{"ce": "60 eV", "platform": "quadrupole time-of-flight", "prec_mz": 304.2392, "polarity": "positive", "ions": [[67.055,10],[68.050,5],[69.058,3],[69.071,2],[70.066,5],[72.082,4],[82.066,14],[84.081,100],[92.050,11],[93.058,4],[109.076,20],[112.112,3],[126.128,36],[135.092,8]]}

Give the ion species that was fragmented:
[M+H]+
Formula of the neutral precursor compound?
C18H29N3O
Structure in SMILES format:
N(C(=O)CCC)c1cccc(NC2CCN(C(C)C)CC2)c1
